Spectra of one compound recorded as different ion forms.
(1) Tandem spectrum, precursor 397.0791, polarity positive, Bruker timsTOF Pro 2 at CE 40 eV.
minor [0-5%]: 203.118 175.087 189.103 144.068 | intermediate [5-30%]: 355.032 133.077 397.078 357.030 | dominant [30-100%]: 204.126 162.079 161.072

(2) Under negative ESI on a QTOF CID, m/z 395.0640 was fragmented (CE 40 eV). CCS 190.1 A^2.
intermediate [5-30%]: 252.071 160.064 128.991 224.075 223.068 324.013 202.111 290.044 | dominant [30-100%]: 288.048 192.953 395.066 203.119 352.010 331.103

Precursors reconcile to 396.0718 from 397.0791 as [M+H]+, 396.0713 from 395.0640 as [M-H]-.
FORMULA: C18H18ClFN2O3S
FRAGMENTS: from the [M-H]- precursor, 352.010 C15H10ClFN2O3S-; 252.071 C12H14NO3S-; 203.119 C12H15N2O-; 192.953 C6H3ClFO2S-; 160.064 C9H8N2O-
SMILES: CCCN1C(=O)CCc2cc(NS(=O)(=O)c3cc(F)ccc3Cl)ccc21
